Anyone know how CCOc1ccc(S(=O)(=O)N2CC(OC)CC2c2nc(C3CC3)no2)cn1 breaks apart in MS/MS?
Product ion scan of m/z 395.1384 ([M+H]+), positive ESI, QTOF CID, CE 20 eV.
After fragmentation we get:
m/z       RA        assignment
285.091   100       C12H17N2O4S+
395.139   39        C17H23N4O5S+
186.023   9         C7H8NO3S+
287.089   7
257.059   2         C10H13N2O4S+
Collision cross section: 188.2
